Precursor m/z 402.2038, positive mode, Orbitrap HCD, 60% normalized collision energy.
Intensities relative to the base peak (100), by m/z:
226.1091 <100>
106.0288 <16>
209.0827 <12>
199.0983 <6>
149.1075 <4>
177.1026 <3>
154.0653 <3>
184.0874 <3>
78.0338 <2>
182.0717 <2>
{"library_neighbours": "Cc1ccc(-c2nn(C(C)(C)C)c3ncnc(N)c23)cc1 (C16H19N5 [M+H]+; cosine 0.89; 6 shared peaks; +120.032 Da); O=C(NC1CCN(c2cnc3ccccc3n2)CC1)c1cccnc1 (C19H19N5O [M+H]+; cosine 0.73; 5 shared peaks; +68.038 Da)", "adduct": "[M+H]+", "candidate_formulas": "C22H23N7O (+0.3 ppm), C21H36ClNS2 (-3.1 ppm), C21H27F4NO2 (-3.2 ppm), C19H29F2N3O2S (+4.2 ppm); 41 CHNOPSFCl formulas within 5 ppm", "formula": "C22H23N7O", "fragments": "226.1091 C12H12N5+; 209.0827 C12H9N4+; 106.0288 C6H4NO+", "rdbe": "15", "groups": "amide, benzene ring, pyridine, pyrazole, pyrimidine", "smiles": "Cc1ccc(-c2nn(C(C)(C)CNC(=O)c3ccncc3)c3ncnc(N)c23)cc1"}
